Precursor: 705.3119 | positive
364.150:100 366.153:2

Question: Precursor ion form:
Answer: [2M+Na]+
Question: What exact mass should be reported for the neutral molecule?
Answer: 341.1603
Question: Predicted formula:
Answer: C18H22F3NO2
Question: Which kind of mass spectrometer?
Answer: Bruker timsTOF Pro 2
Question: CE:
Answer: 20 eV
Question: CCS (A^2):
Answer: 255.7
